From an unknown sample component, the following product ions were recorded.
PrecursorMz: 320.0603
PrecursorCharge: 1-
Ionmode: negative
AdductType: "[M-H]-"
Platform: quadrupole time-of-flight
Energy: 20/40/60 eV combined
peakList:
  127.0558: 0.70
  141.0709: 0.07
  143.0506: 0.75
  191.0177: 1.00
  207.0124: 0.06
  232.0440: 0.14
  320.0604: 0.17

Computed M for [M-H]-: 320.0603 + 1.0073 = 321.0676
Of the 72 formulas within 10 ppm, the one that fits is C15H15NO5S (+1.5 ppm, RDBE 9).
Breaking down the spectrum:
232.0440 C12H10NO2S-, loss of C3H4O3
191.0177 C10H7O2S-, loss of C5H7NO3
127.0558 C10H7-, loss of C5H7NO5S
Solution: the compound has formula C15H15NO5S and SMILES O=C(O)C1COCCN1S(=O)(=O)c1cccc2ccccc12.
Note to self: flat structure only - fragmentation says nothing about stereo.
